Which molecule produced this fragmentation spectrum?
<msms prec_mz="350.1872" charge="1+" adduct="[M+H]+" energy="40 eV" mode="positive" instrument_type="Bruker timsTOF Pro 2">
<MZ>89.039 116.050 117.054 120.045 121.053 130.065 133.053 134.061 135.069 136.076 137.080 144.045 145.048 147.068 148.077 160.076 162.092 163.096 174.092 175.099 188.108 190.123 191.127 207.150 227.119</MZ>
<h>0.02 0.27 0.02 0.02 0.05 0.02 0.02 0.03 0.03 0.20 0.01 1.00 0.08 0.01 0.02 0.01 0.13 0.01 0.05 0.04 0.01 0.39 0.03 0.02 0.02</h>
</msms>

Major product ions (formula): 190.123 C12H16NO+; 175.099 C11H13NO+; 174.092 C11H12NO+; 162.092 C10H12NO+; 144.045 C9H6NO+; 136.076 C8H10NO+; 121.053 C7H7NO+; 116.050 C8H6N+. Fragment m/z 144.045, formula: C9H6NO+. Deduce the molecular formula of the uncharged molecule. C21H23N3O2. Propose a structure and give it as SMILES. COc1ccccc1N1CCC(NC(=O)c2cccc3cc[nH]c23)CC1.
